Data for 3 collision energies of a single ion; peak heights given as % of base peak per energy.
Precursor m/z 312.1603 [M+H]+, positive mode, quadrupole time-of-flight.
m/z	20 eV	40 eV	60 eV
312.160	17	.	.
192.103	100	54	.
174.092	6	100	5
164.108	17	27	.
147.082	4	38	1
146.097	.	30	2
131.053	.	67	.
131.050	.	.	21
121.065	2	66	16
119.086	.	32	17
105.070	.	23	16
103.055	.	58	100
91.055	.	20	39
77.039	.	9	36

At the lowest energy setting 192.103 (C11H14NO2+) is the base peak; at the highest, 103.055 (C8H7+) is.
fragments	192.103 C11H14NO2+; 174.092 C11H12NO+; 164.108 C10H14NO+; 147.082 C10H11O+; 146.097 C10H12N+; 131.050 C9H7O+; 121.065 C8H9O+; 119.086 C9H11+
formula	C19H21NO3
smiles	Cc1ccc2c(c1)CN(C(=O)C(O)Cc1ccccc1)CCO2
name	(2S)-2-hydroxy-1-(7-methyl-2,3,4,5-tetrahydro-1,4-benzoxazepin-4-yl)-3-phenylpropan-1-one
